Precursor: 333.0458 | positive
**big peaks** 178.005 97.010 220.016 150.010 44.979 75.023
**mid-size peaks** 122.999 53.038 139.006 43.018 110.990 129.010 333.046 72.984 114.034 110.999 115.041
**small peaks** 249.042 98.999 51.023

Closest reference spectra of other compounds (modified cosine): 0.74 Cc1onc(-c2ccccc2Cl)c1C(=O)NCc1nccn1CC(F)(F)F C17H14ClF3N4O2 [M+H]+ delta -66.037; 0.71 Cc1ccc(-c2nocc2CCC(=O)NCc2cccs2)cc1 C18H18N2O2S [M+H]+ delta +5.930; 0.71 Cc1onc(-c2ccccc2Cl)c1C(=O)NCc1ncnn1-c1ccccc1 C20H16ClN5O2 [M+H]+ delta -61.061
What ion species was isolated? [M+H]+
Possible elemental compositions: C16H13ClN2O2S (-0.3 ppm), C9H13ClN8S2 (-2.4 ppm), C18H14Cl2O2 (+4.3 ppm); 52 CHNOPSFCl formulas within 5 ppm
Composition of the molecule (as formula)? C16H13ClN2O2S
What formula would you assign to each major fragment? 249.042 C12H10ClN2O2+, 220.016 C11H7ClNO2+, 178.005 C9H5ClNO+, 150.010 C8H5ClN+, 110.999 C6H4Cl+, 97.010 C5H5S+, 75.023 C6H3+, 43.018 C2H3O+
In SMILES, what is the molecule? Cc1onc(-c2ccccc2Cl)c1C(=O)NCc1ccsc1
MS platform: Orbitrap ID-X, MSn scans merged into one pseudo-MS2
Which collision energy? NCE 20/30/40/60 merged
